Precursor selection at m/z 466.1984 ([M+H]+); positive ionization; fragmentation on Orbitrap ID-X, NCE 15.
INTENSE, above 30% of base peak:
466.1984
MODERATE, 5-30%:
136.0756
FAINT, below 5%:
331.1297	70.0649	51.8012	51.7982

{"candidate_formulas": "C26H23N7O2 (-0.4 ppm), C20H30F3N3O4S (+0.5 ppm), C16H35ClF2N5O2PS (+1.2 ppm), C16H29F2N9OS2 (+1.4 ppm), C14H27N9O9 (-4.4 ppm); 107 CHNOPSFCl formulas within 5 ppm", "formula": "C26H23N7O2", "fragments": "136.0756 C8H10NO+; 70.0649 C4H8N+", "diagnostic_ions": "70.0649 = pyrrolinium (proline/pyrrolidine immonium)", "smiles": "CC#CC(=O)N1CCCC1c1nc(-c2ccc(C(=O)Nc3ccccn3)cc2)c2c(N)nccn12", "name": "Acalabrutinib"}
